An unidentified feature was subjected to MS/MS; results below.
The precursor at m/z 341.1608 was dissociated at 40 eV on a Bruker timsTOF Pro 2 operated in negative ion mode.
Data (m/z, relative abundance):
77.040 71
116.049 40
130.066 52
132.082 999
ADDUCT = [M-H]-
NEUTRAL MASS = 342.1692
FORMULA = C18H22N4O3
SMILES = Cn1ccnc1CCNC(=O)C1COCC(=O)N1Cc1ccccc1
